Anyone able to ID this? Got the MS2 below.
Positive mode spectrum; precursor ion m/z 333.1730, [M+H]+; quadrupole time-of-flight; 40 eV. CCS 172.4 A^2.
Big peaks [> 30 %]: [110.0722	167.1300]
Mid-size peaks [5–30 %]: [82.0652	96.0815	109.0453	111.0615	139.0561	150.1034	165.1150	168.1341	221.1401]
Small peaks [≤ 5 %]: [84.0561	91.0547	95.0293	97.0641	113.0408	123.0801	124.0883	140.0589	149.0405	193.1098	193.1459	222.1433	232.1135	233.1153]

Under [M+H]+, neutral M equals 333.1730 - 1.0073 = 332.1657 Da.
10 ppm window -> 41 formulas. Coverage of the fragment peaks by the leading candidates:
C10H21FN10S +0.6 ppm, 96%
C14H22F2N4O3 -0.8 ppm, 96%
C17H21FN4O2 +2.6 ppm, 97%
C12H22ClFN8 +5.2 ppm, 97%
Fragments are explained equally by C17H21FN4O2 and C12H22ClFN8; identified formula C17H21FN4O2 (+2.6 ppm, RDBE 9).
Assign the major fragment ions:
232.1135 C14H15FNO+, loss of C3H7N3O
221.1401 C11H17N4O+, loss of C6H5FO
149.0405 C9H6FO+, loss of C8H16N4O
139.0561 C8H8FO+, loss of C9H14N4O
111.0615 C7H8F+, loss of C10H14N4O2
109.0453 C7H6F+, loss of C10H16N4O2; fluorobenzyl
97.0641 C6H9O+, loss of C11H13FN4O
96.0815 C6H10N+, loss of C11H12FN3O2
82.0652 C5H8N+, loss of C12H14FN3O2
Match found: C17H21FN4O2 / CC(Oc1cccc(F)c1)C(=O)N1CCC(c2nncn2C)CC1
